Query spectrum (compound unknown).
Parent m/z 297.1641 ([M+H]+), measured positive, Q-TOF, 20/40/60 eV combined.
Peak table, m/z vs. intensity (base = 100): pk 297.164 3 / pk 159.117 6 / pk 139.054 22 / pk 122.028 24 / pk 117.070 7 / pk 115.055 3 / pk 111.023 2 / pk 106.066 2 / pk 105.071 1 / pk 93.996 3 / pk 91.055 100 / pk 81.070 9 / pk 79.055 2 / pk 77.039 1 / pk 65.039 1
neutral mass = 296.1558
diagnostic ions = 91.055 = benzyl/tropylium
formula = C15H24N2O2S
smiles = O=S(=O)(NCC1(Cc2ccccc2)CCC1)N(C)CC
name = {[(1-benzylcyclobutyl)methyl]sulfamoyl}(ethyl)methylamine
